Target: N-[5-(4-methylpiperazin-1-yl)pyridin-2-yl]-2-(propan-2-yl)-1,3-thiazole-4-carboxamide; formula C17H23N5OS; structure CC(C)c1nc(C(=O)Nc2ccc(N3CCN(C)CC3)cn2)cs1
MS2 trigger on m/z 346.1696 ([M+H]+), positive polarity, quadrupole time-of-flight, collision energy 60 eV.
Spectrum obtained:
70.0656 5
83.9899 24
84.9735 5
92.0510 3
119.0607 19
126.0374 17
128.0528 3
131.0599 3
134.0710 6
148.0910 3
154.0325 100
162.0673 11
